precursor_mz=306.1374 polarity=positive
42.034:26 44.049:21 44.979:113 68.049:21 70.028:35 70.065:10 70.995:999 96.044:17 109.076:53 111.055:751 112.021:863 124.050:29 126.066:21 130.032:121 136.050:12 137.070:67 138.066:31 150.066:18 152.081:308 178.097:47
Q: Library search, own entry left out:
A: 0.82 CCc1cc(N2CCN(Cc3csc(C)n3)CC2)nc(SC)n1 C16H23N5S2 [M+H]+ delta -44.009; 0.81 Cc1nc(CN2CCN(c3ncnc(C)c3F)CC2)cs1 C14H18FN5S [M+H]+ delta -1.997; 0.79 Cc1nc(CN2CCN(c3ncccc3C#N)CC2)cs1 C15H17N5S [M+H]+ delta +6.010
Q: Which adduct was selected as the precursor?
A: [M+H]+
Q: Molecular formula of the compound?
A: C14H19N5OS
Q: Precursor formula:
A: C14H20N5OS+
Q: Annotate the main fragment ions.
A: 178.097 C9H12N3O+, 152.081 C7H10N3O+, 137.070 C7H9N2O+, 112.021 C5H6NS+, 111.055 C5H7N2O+
Q: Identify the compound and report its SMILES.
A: COc1cc(N2CCN(Cc3csc(C)n3)CC2)ncn1
Q: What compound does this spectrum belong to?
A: 4-methoxy-6-{4-[(2-methyl-1,3-thiazol-4-yl)methyl]piperazin-1-yl}pyrimidine
Q: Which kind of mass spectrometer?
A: Orbitrap ID-X
Q: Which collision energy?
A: NCE 60%
